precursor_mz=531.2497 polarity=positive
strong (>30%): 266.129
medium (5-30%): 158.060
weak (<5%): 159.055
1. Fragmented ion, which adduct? [2M+H]+
2. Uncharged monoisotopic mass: 265.1215
3. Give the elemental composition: C16H15N3O
4. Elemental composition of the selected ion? C32H31N6O2+
5. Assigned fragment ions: 266.129 C16H16N3O+, 158.060 C10H8NO+
6. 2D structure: n1ccc(CNC(=O)c2ccc3c(ccn3C)c2)cc1
7. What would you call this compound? 1-methyl-N-[(pyridin-4-yl)methyl]-1H-indole-5-carboxamide
8. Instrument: Bruker timsTOF Pro 2
9. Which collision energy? 40 eV
10. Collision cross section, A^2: 243.5
